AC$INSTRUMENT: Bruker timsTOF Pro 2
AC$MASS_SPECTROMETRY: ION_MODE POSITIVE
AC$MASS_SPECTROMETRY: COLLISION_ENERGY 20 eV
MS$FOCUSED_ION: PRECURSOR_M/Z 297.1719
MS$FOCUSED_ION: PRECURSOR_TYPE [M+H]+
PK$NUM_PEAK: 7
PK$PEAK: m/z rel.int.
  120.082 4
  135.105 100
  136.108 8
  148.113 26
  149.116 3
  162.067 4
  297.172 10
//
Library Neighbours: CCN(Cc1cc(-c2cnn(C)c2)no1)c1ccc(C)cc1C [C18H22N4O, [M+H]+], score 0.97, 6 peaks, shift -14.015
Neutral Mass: 296.1637
Candidate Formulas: C17H20N4O (+3.1 ppm), C16H25ClN2O (-3.1 ppm), C12H26FN2O3P (-6.4 ppm), C14H26F2O2S (+8.3 ppm); 20 CHNOPSFCl formulas within 10 ppm
Formula: C17H20N4O
Fragments: 148.113 C10H14N+; 135.105 C9H13N+; 120.082 C8H10N+
Groups: aniline nitrogen; benzene ring; pyrazole
Smiles: Cc1ccc(C)c(N(C)Cc2cc(-c3cnn(C)c3)no2)c1
Name: N,2,5-trimethyl-N-{[3-(1-methyl-1H-pyrazol-4-yl)-1,2-oxazol-5-yl]methyl}aniline
